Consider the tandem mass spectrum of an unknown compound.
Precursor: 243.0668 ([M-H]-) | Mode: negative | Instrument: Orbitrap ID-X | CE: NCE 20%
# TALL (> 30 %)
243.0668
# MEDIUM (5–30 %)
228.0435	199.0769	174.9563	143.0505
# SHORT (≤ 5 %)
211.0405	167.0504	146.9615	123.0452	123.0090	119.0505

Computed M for [M-H]-: 243.0668 + 1.0073 = 244.0741
Within 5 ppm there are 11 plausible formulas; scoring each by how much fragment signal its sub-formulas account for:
C6H14ClFN4O3 +0.9 ppm, 76%
C7H18ClN2O3P -1.1 ppm, 29%
C14H12O4 +2.1 ppm, 83%
C12H14F2OS +3.0 ppm, 49%
The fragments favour C14H12O4 (+2.1 ppm; RDBE 9).
Diagnostic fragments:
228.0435 C13H8O4-, loss of a methyl radical (CH3)
211.0405 C13H7O3-, loss of methanol (CH4O)
199.0769 C13H11O2-, loss of CO2
123.0452 C7H7O2-, loss of C7H4O2
Fragmentation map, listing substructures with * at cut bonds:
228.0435 *Oc1cc(C=Cc2ccc(O)cc2)oc(=O)c1
211.0405 *c1cc(C=Cc2ccc(O)cc2)oc(=O)c1
199.0769 *c1ccc(C=Cc2cc(*)cc(=O)o2)cc1
123.0452 *C=Cc1cc(*)cc(=O)o1
The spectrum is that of 6-[2-(4-Hydroxyphenyl)ethenyl]-4-methoxypyran-2-one, C14H12O4, SMILES COc1cc(C=Cc2ccc(O)cc2)oc(=O)c1.
